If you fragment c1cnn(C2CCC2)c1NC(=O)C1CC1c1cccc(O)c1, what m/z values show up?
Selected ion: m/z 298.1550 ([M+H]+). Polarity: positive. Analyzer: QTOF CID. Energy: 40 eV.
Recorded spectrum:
above 30% of base peak | 84.056 [C3H6N3+]	105.070 [C8H9+]	133.065 [C9H9O+]
5-30% | 96.056 [C4H6N3+]	103.055 [C8H7+]	107.049 [C7H7O+]	110.036 [C4H4N3O+]	115.055 [C9H7+]	131.050 [C9H7O+]	138.103 [C7H12N3+]	143.050 [C10H7O+]	144.057 [C8H6N3+]	145.064 [C10H9O+]	161.060 [C10H9O2+]	181.077	226.098 [C13H12N3O+]
Collision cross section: 180.2
